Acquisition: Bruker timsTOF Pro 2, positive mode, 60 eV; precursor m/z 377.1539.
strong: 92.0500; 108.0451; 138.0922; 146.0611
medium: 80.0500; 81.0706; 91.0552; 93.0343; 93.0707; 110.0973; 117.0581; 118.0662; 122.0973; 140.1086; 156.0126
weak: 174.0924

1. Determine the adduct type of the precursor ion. [M+H]+
2. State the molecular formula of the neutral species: C19H24N2O4S
3. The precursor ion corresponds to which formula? C19H25N2O4S+
4. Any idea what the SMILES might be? O=C(Nc1ccc(S(=O)(=O)N2CC3CC4CC3C2C4O)cc1)C1CCC1
